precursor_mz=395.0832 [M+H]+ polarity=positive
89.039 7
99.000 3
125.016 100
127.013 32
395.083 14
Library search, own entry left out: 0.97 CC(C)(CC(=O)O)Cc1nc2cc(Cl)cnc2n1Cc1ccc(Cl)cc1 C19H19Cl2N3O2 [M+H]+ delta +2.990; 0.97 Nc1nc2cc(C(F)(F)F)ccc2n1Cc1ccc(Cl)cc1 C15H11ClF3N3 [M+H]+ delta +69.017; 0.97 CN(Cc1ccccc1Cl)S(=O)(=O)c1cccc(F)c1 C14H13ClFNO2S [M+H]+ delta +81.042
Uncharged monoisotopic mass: 394.0754
Formulas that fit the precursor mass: C18H19ClN2O4S (+1.3 ppm), C10H13F6N6O2P (+4.4 ppm), C13H25ClFO6PS (-5.8 ppm), C14H29Cl2O2PS2 (+9.0 ppm); 212 CHNOPSFCl formulas within 10 ppm
What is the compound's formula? C18H19ClN2O4S
Main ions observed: 125.016 C7H6Cl+; 89.039 C7H5+
Best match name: 1-(1,2-benzoxazol-3-yl)-N-[(3-chlorophenyl)methyl]-N-(3-hydroxypropyl)methanesulfonamide
Give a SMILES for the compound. O=S(=O)(Cc1noc2ccccc12)N(CCCO)Cc1cccc(Cl)c1
Which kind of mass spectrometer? Bruker timsTOF Pro 2
Collision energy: stepped 20/40/60 eV
Collision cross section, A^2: 178.7
